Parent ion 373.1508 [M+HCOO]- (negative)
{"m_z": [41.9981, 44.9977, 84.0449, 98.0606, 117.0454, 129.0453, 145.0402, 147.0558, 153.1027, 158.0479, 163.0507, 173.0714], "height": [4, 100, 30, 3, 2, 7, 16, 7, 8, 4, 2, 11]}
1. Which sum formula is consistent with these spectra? C17H20N4O3
2. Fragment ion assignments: 173.0714 C10H9N2O-, 153.1027 C8H13N2O-, 147.0558 C8H7N2O-, 145.0402 C8H5N2O-, 84.0449 C4H6NO-
3. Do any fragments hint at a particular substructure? 41.9981 = cyanate
4. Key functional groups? amide, lactam, pyridine, piperazine
5. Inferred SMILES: O=C1CC(C(=O)N2CCN(C(=O)C3CC3)CC2)c2cccnc2N1
6. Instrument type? Orbitrap ID-X
7. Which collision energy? NCE 60%
